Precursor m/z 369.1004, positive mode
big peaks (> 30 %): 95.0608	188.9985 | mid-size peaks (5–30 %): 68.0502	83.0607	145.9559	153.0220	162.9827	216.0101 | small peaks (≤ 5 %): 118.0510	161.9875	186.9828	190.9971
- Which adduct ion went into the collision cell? [M+H]+
- Which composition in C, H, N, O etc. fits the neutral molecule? C15H18Cl2N6O
- Major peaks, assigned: 216.0101 C8H8Cl2N3+; 188.9985 C7H7Cl2N2+; 162.9827 C5H5Cl2N2+; 153.0220 C7H6ClN2+; 145.9559 C5H2Cl2N+; 95.0608 C5H7N2+; 83.0607 C4H7N2+; 68.0502 C4H6N+
- Translate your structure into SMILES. Cc1n[nH]cc1CNC(=O)N1CCN(c2ncc(Cl)cc2Cl)CC1
- Which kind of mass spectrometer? Bruker timsTOF Pro 2
- Energy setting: 60 eV
- CCS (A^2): 172.3
